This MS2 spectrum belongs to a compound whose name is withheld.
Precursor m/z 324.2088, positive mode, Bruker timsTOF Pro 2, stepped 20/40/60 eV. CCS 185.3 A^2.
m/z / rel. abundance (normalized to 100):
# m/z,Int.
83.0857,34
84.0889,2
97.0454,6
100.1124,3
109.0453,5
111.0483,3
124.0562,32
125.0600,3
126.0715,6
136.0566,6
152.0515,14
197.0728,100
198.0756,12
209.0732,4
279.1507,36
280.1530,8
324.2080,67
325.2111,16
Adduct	[M+H]+
Neutral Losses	C2H7N (dimethylamine or ethylamine) to 279.1507
Formula	C17H26FN3O2
Smiles	O=C(NCC(CC)(CC)N(C)C)C(=O)Nc1ccc(F)c(C)c1
